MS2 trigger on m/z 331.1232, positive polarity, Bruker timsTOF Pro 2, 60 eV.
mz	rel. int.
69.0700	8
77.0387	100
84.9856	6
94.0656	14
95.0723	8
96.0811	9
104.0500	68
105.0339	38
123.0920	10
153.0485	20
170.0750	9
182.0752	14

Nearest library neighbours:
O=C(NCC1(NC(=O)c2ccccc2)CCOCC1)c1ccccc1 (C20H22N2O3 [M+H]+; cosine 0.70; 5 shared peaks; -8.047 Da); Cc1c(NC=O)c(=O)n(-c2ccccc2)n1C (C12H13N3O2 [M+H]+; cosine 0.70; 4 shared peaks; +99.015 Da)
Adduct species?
[M+H]+
Based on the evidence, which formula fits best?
C16H18N4O2S
Label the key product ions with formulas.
105.0339 C7H5O+, 104.0500 C7H6N+, 77.0387 C6H5+
Characteristic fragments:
105.0339 = benzoyl; 77.0387 = phenyl
In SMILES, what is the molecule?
O=C(CSc1nnc(C2CCCC2)[nH]1)NC(=O)c1ccccc1
